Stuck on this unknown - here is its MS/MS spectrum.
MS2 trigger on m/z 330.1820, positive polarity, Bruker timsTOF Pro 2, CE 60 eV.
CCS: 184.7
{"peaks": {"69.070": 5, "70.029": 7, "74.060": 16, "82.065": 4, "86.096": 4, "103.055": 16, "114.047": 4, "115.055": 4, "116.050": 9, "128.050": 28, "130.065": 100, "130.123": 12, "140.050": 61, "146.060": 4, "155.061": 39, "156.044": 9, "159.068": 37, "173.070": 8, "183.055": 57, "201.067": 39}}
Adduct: [M+H]+
Neutral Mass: 329.1739
Formula: C18H23N3O3
Smiles: CCCC1CN(C(=O)NCc2cc(=O)[nH]c3ccccc23)CCO1
